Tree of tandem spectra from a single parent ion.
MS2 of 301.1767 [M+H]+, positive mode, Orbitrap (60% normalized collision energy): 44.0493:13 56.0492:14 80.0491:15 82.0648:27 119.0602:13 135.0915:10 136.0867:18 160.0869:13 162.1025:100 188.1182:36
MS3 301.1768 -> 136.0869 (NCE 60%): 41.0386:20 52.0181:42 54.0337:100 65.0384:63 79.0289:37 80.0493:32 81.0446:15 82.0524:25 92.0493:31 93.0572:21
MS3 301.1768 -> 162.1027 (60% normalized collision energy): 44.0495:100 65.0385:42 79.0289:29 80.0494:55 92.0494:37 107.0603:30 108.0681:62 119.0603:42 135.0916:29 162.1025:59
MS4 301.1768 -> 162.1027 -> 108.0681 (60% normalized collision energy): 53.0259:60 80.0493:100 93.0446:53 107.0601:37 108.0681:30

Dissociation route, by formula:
C15H21N6O+ -(C8H11N3O)-> C7H10N3+
C15H21N6O+ -(C6H9N3O)-> C9H12N3+ -(C3H4N)-> C6H8N2+
FORMULA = C15H20N6O
SMILES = n1nc(N2CCN(Cc3noc(C)n3)CC2)ccc1C1CC1
